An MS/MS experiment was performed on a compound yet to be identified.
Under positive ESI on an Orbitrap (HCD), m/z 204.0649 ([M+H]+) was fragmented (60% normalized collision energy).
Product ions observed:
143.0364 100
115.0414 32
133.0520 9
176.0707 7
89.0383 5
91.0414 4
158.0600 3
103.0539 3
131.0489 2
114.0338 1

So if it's [M+H]+, the molecule itself is 204.0649 - 1.0073 = 203.0576 Da.
Entry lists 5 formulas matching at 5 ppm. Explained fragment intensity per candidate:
C6H10ClN5O +1.2 ppm, 69%
C5H10N5O2P +2.0 ppm, 91%
C11H9NO3 -3.1 ppm, 100%
Evidence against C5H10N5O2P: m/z 176.0707 is matched only by C10H10NO2+ from C11H9NO3.
Since C11H9NO3 explains more fragment intensity than any rival, it was chosen (-3.1 ppm, RDBE 8).
Identify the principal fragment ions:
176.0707 C10H10NO2+, loss of carbon monoxide (CO)
158.0600 C10H8NO+, loss of formic acid (or H2O + CO) (CH2O2)
143.0364 C9H5NO+, loss of C2H5O2
115.0414 C8H5N+, loss of C3H5O3
Identity: 1-methoxyisoquinoline-3-carboxylic acid, C11H9NO3, structure COc1nc(C(=O)O)cc2ccccc12.
